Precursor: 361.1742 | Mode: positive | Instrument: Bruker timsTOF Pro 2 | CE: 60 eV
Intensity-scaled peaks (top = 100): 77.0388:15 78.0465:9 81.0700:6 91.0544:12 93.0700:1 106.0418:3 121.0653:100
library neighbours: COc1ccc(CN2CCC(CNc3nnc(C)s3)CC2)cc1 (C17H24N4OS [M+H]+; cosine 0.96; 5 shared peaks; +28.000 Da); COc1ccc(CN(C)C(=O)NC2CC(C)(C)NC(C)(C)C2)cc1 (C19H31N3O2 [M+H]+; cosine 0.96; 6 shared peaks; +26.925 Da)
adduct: [M+H]+
formula: C17H23F3N2O3
smiles: COc1ccc(CNC(=O)NC2CCCC(OCC(F)(F)F)C2)cc1
name: 3-[(4-methoxyphenyl)methyl]-1-[3-(2,2,2-trifluoroethoxy)cyclohexyl]urea
